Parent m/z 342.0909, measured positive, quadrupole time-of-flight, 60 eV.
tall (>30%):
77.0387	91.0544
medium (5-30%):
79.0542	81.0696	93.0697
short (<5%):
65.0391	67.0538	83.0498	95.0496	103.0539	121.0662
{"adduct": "[M+H]+", "neutral_mass": "341.0830", "precursor_ion": "C16H18ClFNO4+", "fragments": "103.0539 C8H7+; 95.0496 C6H7O+; 93.0697 C7H9+; 91.0544 C7H7+; 81.0696 C6H9+; 79.0542 C6H7+; 77.0387 C6H5+; 67.0538 C5H7+", "diagnostic_ions": "91.0544 = benzyl/tropylium, 77.0387 = phenyl", "formula": "C16H17ClFNO4", "rdbe": "8", "groups": "carboxylic acid; amide; benzene ring; aryl fluoride; aryl chloride", "smiles": "O=C(O)C(NC(=O)C1CC12CCOCC2)c1ccc(Cl)c(F)c1"}
